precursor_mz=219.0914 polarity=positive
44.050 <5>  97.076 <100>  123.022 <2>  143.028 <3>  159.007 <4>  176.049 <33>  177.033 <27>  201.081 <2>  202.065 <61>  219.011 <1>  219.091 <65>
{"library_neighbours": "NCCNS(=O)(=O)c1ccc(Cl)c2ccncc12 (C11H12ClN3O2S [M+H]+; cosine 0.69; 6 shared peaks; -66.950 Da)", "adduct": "[M+H]+", "candidate_formulas": "C7H11F5N2 (-0.5 ppm), C5H8F2N8 (+0.6 ppm), C15H10N2 (-1.3 ppm), C7H14N4O2S (+1.7 ppm)", "formula": "C7H14N4O2S", "smiles": "Cc1nc(S(=O)(=O)NCCN)cn1C", "instrument": "Orbitrap ID-X", "collision_energy": "NCE 20%"}
